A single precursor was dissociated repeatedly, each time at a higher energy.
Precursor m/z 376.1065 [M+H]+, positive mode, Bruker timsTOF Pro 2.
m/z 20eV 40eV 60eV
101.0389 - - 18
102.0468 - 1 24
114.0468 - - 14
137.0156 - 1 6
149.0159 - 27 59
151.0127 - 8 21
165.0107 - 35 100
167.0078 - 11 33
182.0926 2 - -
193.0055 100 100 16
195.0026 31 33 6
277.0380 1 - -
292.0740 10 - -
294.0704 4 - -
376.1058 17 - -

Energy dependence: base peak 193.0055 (C10H6ClO2+) at low CE -> 165.0107 (C9H6ClO+) at high CE.
- Molecular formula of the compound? C18H18ClN3O4
- Canonical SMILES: COC1CC(c2nnc(C)o2)N(C(=O)C2=Cc3cc(Cl)ccc3OC2)C1
